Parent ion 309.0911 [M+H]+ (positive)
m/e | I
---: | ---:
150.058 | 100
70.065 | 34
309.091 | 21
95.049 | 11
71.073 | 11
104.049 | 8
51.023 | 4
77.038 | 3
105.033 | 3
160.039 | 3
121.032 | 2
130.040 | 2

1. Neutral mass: 308.0831
2. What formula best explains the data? C14H16N2O4S
3. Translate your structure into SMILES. CS(=O)(=O)C1CCN(C(=O)Cc2noc3ccccc23)C1
4. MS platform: Orbitrap ID-X, MSn scans merged into one pseudo-MS2
5. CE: merged NCE 20/30/40/60
